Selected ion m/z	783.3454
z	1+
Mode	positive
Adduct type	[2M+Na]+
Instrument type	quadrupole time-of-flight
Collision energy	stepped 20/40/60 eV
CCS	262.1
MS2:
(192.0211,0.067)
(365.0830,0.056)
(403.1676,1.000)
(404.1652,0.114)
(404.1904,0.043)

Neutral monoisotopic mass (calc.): 380.1772. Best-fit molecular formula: C17H22F2N6O2. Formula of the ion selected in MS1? C34H44F4N12NaO4+.
